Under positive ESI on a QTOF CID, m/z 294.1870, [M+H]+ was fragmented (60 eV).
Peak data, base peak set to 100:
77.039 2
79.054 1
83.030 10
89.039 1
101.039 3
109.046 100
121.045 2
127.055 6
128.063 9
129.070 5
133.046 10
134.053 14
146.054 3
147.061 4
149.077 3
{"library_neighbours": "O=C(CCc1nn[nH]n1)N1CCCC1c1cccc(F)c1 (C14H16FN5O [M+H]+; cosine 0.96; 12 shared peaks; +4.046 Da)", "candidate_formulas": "C10H24FN7S (-0.2 ppm), C17H24FNO2 (+2.1 ppm), C14H28FNO2S (-9.4 ppm); 10 CHNOPSFCl formulas within 10 ppm", "formula": "C17H24FNO2", "fragments": "134.053 C9H7F+, 133.046 C9H6F+, 109.046 C7H6F+", "diagnostic_ions": "109.046 = fluorobenzyl", "rdbe": "6", "smiles": "OCCC1(CNC2CC(c3ccc(F)cc3)C2)CCOC1"}
